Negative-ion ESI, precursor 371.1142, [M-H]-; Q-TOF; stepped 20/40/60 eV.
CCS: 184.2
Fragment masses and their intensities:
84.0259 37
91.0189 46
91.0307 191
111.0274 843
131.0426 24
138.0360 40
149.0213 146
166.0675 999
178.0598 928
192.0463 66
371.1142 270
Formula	C16H16F4N4O2
Smiles	CCn1ncc(NC(=O)NC2CCOc3c(F)cccc32)c1C(F)(F)F
Name	3-[1-ethyl-5-(trifluoromethyl)-1H-pyrazol-4-yl]-1-[(4S)-8-fluoro-3,4-dihydro-2H-1-benzopyran-4-yl]urea
